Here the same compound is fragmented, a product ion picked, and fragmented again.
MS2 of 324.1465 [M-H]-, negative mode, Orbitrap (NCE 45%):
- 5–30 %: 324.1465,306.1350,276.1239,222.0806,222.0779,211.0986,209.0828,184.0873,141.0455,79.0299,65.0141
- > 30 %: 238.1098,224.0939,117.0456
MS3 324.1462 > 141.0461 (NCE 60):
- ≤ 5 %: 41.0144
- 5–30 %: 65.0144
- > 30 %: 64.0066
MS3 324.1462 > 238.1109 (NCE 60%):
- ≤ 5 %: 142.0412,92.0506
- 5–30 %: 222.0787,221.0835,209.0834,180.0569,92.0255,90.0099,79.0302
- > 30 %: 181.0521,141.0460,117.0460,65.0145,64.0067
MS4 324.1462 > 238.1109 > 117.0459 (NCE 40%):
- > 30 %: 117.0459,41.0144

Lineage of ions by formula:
C17H18N5O2- -(C4H6O2)-> C13H12N5-
Best-fit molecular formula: C17H19N5O2. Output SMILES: Cc1nc(NCC2(O)CCOC2)c2cnn(-c3ccccc3)c2n1.
